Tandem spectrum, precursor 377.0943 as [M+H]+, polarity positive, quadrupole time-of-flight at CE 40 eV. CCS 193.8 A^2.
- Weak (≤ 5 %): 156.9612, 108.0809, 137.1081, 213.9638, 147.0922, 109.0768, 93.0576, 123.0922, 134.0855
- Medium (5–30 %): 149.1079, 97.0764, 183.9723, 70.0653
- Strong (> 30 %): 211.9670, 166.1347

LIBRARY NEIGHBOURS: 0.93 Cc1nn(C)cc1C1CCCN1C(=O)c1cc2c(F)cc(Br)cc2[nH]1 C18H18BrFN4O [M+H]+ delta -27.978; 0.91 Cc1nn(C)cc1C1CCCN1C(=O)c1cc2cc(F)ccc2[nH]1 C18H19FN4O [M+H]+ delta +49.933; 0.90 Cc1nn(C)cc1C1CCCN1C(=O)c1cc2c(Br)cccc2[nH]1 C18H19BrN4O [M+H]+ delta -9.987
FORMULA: C18H18Cl2N4O
FRAGMENTS: 211.9670 C9H4Cl2NO+; 166.1347 C9H16N3+; 149.1079 C9H13N2+
DIAGNOSTIC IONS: 70.0653 = pyrrolinium (proline/pyrrolidine immonium)
SMILES: Cc1nn(C)cc1C1CCCN1C(=O)c1[nH]c2ccc(Cl)cc2c1Cl
